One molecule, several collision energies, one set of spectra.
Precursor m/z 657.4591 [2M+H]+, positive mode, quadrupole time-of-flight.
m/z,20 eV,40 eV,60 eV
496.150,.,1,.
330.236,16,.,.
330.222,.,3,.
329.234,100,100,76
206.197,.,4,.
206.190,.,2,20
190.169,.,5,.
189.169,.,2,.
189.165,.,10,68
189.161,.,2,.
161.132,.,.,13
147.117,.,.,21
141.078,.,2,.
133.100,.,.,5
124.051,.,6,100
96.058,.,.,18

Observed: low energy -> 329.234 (C19H29N4O+) base peak; high energy -> 124.051 (C5H6N3O+) base peak.
1. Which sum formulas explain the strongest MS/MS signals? 329.234 C19H29N4O+; 206.190 C14H24N+; 189.165 C14H21+; 161.132 C12H17+; 124.051 C5H6N3O+
2. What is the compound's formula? C19H28N4O
3. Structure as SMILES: CC(C)(C)c1ccc(C(C)(C)CNC(=O)CCc2nnc[nH]2)cc1
